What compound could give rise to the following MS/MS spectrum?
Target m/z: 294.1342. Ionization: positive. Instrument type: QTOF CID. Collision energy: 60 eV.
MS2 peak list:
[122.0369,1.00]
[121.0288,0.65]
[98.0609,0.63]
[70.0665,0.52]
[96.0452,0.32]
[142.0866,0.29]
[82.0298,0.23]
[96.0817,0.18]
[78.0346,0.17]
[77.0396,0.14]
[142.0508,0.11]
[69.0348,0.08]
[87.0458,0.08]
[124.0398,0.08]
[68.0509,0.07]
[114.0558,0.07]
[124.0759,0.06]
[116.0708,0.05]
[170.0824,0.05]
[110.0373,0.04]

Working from [M+H]+: M = 294.1342 - 1.0073 = 293.1269 Da.
22 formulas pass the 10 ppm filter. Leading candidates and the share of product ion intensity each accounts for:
C15H19NO5 +2.0 ppm, 100%
C16H15N5O -2.5 ppm, 93%
C13H16FN5O2 -6.4 ppm, 98%
C14H20N3O2P -8.2 ppm, 97%
C15H20ClN3O -8.8 ppm, 87%
Note: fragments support C15H19NO5 best. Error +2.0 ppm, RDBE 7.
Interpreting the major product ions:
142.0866 C7H12NO2+, loss of C8H8O3
122.0369 C7H6O2+, loss of C8H14NO3
121.0288 C7H5O2+, loss of C8H15NO3
98.0609 C5H8NO+, loss of C10H12O4
96.0817 C6H10N+, loss of C9H10O5
96.0452 C5H6NO+, loss of C10H14O4
82.0298 C4H4NO+, loss of C11H16O4
78.0346 C5H4N+, loss of C10H16O5
70.0665 C4H8N+, loss of C11H12O5; pyrrolinium (proline/pyrrolidine immonium)
In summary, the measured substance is COc1ccccc1OCCC(=O)N1CCC(C(=O)O)C1, of composition C15H19NO5.
